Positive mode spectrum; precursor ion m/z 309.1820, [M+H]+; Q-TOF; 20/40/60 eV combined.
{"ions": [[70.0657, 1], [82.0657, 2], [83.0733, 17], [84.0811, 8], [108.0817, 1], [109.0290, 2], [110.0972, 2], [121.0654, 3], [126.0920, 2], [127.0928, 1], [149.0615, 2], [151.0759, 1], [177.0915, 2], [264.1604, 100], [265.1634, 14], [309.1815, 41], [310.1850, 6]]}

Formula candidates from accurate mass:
C14H29O5P (-1.7 ppm), C16H30ClFS (+2.1 ppm), C16H24N2O4 (+3.6 ppm), C16H25ClN4 (-6.7 ppm), C11H22F2N6O2 (-8.1 ppm); 24 CHNOPSFCl formulas within 10 ppm
Neutral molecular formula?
C16H24N2O4
Precursor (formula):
C16H25N2O4+
What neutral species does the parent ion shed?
CH3NO (formamide (or NH3 + CO)) to 264.1604
SMILES:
O=C(N)C1CCCN1CC(O)COc1ccc(OCC)cc1
